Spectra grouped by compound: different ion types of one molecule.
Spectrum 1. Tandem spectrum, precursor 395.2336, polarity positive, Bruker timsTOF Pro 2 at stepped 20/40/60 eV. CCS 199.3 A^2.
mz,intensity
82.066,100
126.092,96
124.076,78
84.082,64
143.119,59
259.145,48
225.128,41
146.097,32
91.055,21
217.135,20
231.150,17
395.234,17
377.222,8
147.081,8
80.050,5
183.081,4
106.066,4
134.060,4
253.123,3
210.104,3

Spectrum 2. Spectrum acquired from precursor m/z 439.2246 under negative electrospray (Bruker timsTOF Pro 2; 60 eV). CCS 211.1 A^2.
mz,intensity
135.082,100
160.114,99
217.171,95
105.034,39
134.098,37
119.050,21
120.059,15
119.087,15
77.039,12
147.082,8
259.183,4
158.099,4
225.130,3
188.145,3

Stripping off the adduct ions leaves 394.2263 from 395.2336 as [M+H]+, 394.2264 from 439.2246 as [M+HCOO]-.
{"formula": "C24H30N2O3", "fragments": "from the [M+HCOO]- precursor, 217.171 C14H21N2-; 160.114 C11H14N-; 135.082 C9H11O-; 134.098 C9H12N-; 105.034 C7H5O-", "smiles": "C1CC(NC(=O)C(Oc2cccc(C(C)C)c2)c2ccccc2)CCN1C(C)=O"}
